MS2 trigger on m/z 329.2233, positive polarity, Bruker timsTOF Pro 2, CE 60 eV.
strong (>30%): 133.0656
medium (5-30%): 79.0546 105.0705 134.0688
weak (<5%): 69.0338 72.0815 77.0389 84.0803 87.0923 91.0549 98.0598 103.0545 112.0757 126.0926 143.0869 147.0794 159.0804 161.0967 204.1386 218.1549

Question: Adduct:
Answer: [M+H]+
Question: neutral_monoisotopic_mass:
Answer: 328.2151
Question: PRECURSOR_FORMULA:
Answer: C20H29N2O2+
Question: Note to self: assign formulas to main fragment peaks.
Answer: 133.0656 C9H9O+; 126.0926 C7H12NO+; 105.0705 C8H9+; 103.0545 C8H7+; 79.0546 C6H7+
Question: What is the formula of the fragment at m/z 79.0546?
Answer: C6H7+
Question: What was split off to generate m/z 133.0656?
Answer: C11H20N2O
Question: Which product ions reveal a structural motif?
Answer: 77.0389 = phenyl
Question: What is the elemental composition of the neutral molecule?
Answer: C20H28N2O2
Question: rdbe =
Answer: 8
Question: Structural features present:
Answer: amide, tertiary amine, benzene ring
Question: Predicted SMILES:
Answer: C1CC1C(=O)N1CCCN(CCCc2ccc3c(c2)CCO3)CC1
